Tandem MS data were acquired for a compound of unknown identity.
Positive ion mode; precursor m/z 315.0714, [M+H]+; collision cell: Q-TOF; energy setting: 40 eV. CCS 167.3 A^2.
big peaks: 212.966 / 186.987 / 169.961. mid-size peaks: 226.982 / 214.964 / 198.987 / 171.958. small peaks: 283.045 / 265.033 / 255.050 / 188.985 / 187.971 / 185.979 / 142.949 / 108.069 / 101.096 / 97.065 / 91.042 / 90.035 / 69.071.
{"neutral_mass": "314.0630", "precursor_ion": "C13H20BrN2O2+", "fragments": "226.982 C8H8BrN2O+; 212.966 C7H6BrN2O+; 198.987 C7H8BrN2+; 186.987 C6H8BrN2+; 169.961 C6H5BrN+", "formula": "C13H19BrN2O2", "rdbe": "5", "groups": "amide; methoxy; pyridine; aryl bromide", "smiles": "CCC(C)C(OC)C(=O)Nc1cc(C)c(Br)cn1"}
